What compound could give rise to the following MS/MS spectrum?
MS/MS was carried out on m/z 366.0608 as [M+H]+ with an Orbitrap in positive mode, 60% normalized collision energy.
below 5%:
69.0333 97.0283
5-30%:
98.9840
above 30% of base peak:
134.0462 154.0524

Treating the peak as [M+H]+ leaves a neutral of 366.0608 - 1.0073 = 365.0535 Da.
Candidates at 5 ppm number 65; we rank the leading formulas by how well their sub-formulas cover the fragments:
C10H13FN5O7P -0.4 ppm, 100%
C11H13ClFN5O6 -0.9 ppm, 100%
C14H12ClN5O5 +2.3 ppm, 100%
C13H12N5O6P +2.7 ppm, 100%
C15H7F4N5O2 -0.2 ppm, 93%
Fragment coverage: C10H13FN5O7P equals C14H12ClN5O5. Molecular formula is C10H13FN5O7P (-0.4 ppm, RDBE 7).
Assign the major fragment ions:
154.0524 C5H5FN5+, loss of C5H9O7P
134.0462 C5H4N5+, loss of C5H10FO7P
98.9840 H4O4P+, loss of C10H10FN5O3
97.0283 C5H5O2+, loss of C5H9FN5O5P
Fragment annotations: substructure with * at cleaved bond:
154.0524 *n1cnc2c(N)nc(F)nc21
134.0462 *c1nc(N)c2ncn(*)c2n1
98.9840 *OP(=O)(O)O
Top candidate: fludarabine phosphate, C10H13FN5O7P, SMILES Nc1nc(F)nc2c1ncn2C1OC(COP(=O)(O)O)C(O)C1O
Assigned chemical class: Nucleosides, nucleotides, and analogues > Purine nucleotides > Purine ribonucleotides
